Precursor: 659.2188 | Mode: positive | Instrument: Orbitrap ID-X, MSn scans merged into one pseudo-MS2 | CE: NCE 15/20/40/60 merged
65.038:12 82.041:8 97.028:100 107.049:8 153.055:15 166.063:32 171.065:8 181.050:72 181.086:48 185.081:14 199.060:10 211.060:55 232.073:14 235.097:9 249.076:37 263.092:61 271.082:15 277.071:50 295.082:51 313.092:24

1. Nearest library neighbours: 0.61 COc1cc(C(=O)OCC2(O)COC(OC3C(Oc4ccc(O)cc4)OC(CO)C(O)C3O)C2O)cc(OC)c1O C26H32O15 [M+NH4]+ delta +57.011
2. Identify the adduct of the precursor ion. [M+H]+
3. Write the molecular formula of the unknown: C29H38O17
4. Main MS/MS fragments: 295.082 C14H15O7+; 277.071 C14H13O6+; 263.092 C14H15O5+; 249.076 C13H13O5+; 211.060 C10H11O5+; 181.086 C10H13O3+; 181.050 C9H9O4+; 97.028 C5H5O2+
5. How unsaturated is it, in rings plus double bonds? 11
6. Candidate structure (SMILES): COc1cc(C(=O)OCC2(O)COC(OCC3OC(Oc4c(OC)cc(CO)cc4OC)C(O)C(O)C3O)C2O)cc(OC)c1O
